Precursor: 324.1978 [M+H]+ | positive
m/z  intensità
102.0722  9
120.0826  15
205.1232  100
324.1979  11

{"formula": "C18H26FNO3", "fragments": "120.0826 C5H11FNO+, 102.0722 C5H9FN+", "smiles": "CC(C)c1cc(C(=O)N2CC(F)CC2CO)c(O)c(C(C)C)c1", "instrument": "Bruker timsTOF Pro 2", "collision_energy": "20 eV", "ccs": "183.5"}
